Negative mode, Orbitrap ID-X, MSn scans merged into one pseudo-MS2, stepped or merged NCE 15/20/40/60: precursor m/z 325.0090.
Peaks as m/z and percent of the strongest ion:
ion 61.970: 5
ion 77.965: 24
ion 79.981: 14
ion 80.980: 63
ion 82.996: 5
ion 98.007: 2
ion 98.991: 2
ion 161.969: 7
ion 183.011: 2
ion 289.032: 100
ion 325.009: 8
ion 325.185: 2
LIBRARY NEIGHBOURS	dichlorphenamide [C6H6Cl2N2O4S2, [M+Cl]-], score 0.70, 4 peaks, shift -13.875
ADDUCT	[M+Cl]-
NEUTRAL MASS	290.0395
CANDIDATE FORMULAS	C10H14N2O4S2 (+0.3 ppm), C7H10ClF3N4O3 (+0.8 ppm), C8H14ClF2N2O3P (-0.9 ppm), C18H10O2S (-1.9 ppm), C9H12FN4O2PS (-2.3 ppm); 28 CHNOPSFCl formulas within 5 ppm
FORMULA	C10H14N2O4S2
FRAGMENTS	289.032 C10H13N2O4S2-; 161.969 C4H4NO2S2-; 80.980 C4HS-; 79.981 H2NO2S-; 77.965 NO2S-
SMILES	CC1(NC(=O)c2csc(S(N)(=O)=O)c2)CCOC1
